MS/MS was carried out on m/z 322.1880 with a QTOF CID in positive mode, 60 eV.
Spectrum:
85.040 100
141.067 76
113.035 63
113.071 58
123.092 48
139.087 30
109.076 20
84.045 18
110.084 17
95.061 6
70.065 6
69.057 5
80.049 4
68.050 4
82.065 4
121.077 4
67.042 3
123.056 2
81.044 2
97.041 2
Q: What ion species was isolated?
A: [M+H]+
Q: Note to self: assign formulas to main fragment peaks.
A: 141.067 C6H9N2O2+, 123.092 C7H11N2+, 113.071 C5H9N2O+, 113.035 C4H5N2O2+, 85.040 C3H5N2O+
Q: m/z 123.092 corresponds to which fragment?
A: C7H11N2+
Q: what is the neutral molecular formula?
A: C15H23N5O3
Q: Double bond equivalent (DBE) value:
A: 7
Q: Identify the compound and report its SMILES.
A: C1(=O)CNC(=O)N1CCCN1CCOCC1c1c(C)n[nH]c1C
